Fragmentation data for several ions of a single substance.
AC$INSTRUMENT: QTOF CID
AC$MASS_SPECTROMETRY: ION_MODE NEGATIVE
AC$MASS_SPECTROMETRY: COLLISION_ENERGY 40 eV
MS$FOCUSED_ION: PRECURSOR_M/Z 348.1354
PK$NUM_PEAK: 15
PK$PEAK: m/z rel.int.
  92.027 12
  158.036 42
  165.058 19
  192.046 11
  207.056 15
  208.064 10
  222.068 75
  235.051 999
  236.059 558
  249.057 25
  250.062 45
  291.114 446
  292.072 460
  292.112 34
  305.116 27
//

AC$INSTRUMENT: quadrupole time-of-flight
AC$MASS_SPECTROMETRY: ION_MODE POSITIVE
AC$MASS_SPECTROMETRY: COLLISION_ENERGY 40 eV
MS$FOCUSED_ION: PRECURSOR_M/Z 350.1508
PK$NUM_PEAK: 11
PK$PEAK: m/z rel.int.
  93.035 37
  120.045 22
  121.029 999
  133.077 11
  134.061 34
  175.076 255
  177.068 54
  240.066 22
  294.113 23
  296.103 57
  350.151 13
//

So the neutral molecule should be 349.1427 from 348.1354 as [M-H]-; 349.1435 from 350.1508 as [M+H]+.
FORMULA: C20H19N3O3
FRAGMENTS: from the [M-H]- precursor, 292.072 C16H10N3O3-, 250.062 C14H8N3O2-, 158.036 C8H4N3O-
SMILES: Cc1nnc(-c2ccc(NC(=O)c3ccc(OCC4CC4)cc3)cc2)o1
